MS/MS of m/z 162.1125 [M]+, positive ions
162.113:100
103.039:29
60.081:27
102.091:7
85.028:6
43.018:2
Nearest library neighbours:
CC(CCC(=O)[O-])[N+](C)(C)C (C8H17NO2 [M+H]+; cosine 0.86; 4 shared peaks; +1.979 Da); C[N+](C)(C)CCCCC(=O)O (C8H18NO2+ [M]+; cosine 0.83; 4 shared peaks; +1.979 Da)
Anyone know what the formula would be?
C7H16NO3+
Diagnostic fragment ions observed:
85.028 = acylcarnitine marker; 60.081 = protonated trimethylamine
Compound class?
Quaternary ammonium salts
NPClassifier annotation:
Fatty acids > Fatty esters > Fatty acyl carnitines
Annotated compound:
L-carnitine
Enter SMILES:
C[N+](C)(C)CC(O)CC(=O)O
Instrument:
Orbitrap ID-X
Which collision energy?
NCE 20
